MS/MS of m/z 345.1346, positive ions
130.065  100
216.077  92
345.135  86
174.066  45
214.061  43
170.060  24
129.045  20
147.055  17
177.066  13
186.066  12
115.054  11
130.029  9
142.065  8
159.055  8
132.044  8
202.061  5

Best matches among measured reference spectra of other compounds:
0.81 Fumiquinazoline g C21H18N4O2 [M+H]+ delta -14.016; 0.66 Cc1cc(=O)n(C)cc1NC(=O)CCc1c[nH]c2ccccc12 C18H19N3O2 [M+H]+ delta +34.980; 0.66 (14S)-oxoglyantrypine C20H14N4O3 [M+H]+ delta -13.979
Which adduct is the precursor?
[M+H]+
Which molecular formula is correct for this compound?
C20H16N4O2
Which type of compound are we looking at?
Diazanaphthalenes / Benzodiazines
Key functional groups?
lactam, benzene ring, indole, pyrimidine
Report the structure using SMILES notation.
O=C1NCc2nc3ccccc3c(=O)n2C1Cc1c[nH]c2ccccc12
Proposed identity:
Glyantrypine
Instrument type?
Orbitrap ID-X
CE:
stepped or merged NCE 20/30/60
